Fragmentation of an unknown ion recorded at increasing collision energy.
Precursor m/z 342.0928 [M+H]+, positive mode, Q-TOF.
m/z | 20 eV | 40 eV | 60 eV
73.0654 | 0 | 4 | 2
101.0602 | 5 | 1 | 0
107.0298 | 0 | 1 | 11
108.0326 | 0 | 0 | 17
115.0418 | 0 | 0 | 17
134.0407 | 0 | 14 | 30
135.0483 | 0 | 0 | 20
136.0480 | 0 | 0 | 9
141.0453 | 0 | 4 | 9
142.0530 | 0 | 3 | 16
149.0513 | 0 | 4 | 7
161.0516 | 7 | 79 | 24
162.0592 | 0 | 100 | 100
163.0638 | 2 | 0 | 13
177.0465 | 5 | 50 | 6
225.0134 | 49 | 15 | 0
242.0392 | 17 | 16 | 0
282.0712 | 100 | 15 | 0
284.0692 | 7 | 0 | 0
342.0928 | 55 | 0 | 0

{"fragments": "282.0712 C12H13FN3O2S+; 242.0392 C9H9FN3O2S+; 225.0134 C9H6FN2O2S+; 161.0516 C9H6FN2+", "formula": "C14H16FN3O4S", "smiles": "COC(=O)C(C)(C)NS(=O)(=O)c1ccc(-n2cccn2)c(F)c1", "name": "methyl 2-[3-fluoro-4-(1H-pyrazol-1-yl)benzenesulfonamido]-2-methylpropanoate"}
